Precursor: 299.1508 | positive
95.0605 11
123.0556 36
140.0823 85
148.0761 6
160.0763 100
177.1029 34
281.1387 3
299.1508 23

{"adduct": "[M+H]+", "formula": "C16H18N4O2", "smiles": "Cc1cc(CC(=O)NCCc2nc3c(C)cccc3o2)n[nH]1", "instrument": "Bruker timsTOF Pro 2", "collision_energy": "20 eV", "ccs": "171.6"}
